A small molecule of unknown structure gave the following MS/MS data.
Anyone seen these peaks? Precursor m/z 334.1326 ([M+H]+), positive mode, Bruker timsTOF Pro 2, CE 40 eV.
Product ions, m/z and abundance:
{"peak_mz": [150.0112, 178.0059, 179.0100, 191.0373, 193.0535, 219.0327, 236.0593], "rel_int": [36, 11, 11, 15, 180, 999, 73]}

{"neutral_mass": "333.1244", "precursor_ion": "C17H21ClN3O2+", "fragments": "236.0593 C11H11ClN3O+; 219.0327 C11H8ClN2O+; 193.0535 C10H10ClN2+", "formula": "C17H20ClN3O2", "groups": "amide, benzene ring, pyrazole, aryl chloride", "smiles": "Cc1nn(-c2ccc(Cl)cc2)cc1C(=O)NC1(C)CCOCC1"}
